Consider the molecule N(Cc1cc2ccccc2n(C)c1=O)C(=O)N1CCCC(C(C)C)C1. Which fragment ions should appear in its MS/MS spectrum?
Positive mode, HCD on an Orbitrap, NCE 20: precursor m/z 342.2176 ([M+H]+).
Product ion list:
128.1432 100
172.0758 48
215.0816 77
342.2177 16
